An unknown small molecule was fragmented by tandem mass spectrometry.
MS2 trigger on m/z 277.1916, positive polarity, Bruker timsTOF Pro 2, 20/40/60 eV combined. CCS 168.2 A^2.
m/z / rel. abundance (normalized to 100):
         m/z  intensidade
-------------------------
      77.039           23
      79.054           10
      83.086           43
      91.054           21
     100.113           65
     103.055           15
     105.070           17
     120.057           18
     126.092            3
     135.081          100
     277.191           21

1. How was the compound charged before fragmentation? [M+H]+
2. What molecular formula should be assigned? C16H24N2O2
3. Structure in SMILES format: COc1cc(CNC(=O)NCC2CC2(C)C)ccc1C
